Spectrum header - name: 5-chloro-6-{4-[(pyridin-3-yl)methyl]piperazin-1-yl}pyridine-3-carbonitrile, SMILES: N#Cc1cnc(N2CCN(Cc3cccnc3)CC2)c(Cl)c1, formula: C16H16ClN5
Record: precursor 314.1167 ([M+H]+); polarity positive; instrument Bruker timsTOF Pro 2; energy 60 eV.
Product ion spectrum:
80.050 → 13 [C5H6N+], 92.050 → 65 [C6H6N+], 93.057 → 66 [C6H7N+], 94.065 → 100 [C6H8N+], 136.990 → 26 [C6H2ClN2+], 139.006 → 5 [C6H4ClN2+], 153.022 → 9 [C7H6ClN2+], 154.018 → 10 [C6H5ClN3+], 166.018 → 10 [C7H5ClN3+], 178.017 → 10 [C8H5ClN3+], 180.033 → 13 [C8H7ClN3+], 206.048 → 11 [C10H9ClN3+]
CCS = 180.7
